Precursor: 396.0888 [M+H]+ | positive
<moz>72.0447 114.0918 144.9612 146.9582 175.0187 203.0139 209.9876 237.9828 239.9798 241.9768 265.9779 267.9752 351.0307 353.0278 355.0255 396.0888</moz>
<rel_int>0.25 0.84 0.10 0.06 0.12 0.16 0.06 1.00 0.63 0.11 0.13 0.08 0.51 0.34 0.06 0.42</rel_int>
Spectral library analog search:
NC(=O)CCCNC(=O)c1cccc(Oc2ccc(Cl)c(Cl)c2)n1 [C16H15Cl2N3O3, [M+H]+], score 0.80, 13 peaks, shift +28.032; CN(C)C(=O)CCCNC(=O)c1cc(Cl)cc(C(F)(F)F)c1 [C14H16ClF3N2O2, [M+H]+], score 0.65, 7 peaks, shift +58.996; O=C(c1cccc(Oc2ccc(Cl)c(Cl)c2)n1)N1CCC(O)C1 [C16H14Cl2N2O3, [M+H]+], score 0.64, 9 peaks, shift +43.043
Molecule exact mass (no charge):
395.0803
Possible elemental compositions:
C18H19Cl2N3O3 (+3.0 ppm), C18H19Cl2F4N (-3.9 ppm), C12H13F4N7O2S (+7.0 ppm); 175 CHNOPSFCl formulas within 10 ppm
Give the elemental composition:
C18H19Cl2N3O3
Elemental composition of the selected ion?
C18H20Cl2N3O3+
Key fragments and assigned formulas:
351.0307 C16H13Cl2N2O3+, 237.9828 C11H6Cl2NO+, 114.0918 C6H12NO+
Which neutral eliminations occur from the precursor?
C2H7N (dimethylamine or ethylamine) to 351.0307
Total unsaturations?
10
In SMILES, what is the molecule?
CN(C)C(=O)CCCNC(=O)c1cccc(Oc2ccc(Cl)c(Cl)c2)n1
Proposed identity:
4-{[6-(3,4-dichlorophenoxy)pyridin-2-yl]formamido}-N,N-dimethylbutanamide
Instrument:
Bruker timsTOF Pro 2
Which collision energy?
stepped 20/40/60 eV
CCS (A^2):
192.9
